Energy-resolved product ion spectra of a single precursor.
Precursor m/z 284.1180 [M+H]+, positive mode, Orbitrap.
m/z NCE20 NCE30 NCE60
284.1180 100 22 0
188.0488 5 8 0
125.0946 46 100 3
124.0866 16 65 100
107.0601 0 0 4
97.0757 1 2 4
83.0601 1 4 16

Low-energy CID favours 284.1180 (C11H18N5O2S+), whereas high-energy CID favours 124.0866 (C6H10N3+).
FRAGMENTS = 125.0946 C6H11N3+, 124.0866 C6H10N3+, 83.0601 C4H7N2+
FORMULA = C11H17N5O2S
SMILES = CCn1cc(S(=O)(=O)Nc2c(C)c(C)nn2C)cn1
